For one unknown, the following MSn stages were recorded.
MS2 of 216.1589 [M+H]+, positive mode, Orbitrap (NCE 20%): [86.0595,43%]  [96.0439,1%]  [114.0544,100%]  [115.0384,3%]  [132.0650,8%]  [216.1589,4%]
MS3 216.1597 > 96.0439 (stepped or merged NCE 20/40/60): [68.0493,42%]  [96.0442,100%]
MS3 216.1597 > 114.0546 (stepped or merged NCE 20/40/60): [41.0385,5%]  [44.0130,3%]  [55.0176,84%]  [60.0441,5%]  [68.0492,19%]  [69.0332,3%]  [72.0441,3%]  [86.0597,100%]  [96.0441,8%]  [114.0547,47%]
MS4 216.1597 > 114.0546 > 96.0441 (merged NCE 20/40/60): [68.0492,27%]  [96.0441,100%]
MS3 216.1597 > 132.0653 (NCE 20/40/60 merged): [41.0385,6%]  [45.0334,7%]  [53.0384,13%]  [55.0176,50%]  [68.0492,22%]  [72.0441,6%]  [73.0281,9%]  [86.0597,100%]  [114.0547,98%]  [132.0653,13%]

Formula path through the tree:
C11H22NO3+ -(C6H16O2)-> C5H6NO+
C11H22NO3+ -(C6H14O)-> C5H8NO2+ -(H2O)-> C5H6NO+
C11H22NO3+ -(C6H12)-> C5H10NO3+
What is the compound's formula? C11H21NO3
What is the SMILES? CCCCCCOC(=O)CCC(=O)CN
Chemical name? Hexaminolevulinate
